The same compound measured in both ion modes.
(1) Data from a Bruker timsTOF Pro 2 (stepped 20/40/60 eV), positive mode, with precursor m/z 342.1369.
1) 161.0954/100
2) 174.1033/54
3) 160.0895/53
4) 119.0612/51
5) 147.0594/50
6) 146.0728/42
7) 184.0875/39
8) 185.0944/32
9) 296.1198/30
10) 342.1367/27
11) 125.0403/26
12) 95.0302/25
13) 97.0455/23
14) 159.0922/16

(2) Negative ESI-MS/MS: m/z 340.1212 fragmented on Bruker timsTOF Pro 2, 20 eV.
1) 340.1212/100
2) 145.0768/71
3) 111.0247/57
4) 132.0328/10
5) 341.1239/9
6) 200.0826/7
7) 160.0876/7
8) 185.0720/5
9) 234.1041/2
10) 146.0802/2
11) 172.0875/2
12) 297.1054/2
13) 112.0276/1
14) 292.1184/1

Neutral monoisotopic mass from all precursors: 341.1296 from 342.1369 as [M+H]+, 341.1285 from 340.1212 as [M-H]-.
Q: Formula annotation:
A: C17H16FN5O2
Q: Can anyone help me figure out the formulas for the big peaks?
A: from the [M-H]- precursor, 111.0247 C6H4FO-
Q: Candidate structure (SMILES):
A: CCc1nnnn1-c1ccccc1NC(=O)COc1ccccc1F
Q: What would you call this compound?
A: N-[2-(5-ethyl-1H-1,2,3,4-tetrazol-1-yl)phenyl]-2-(2-fluorophenoxy)acetamide
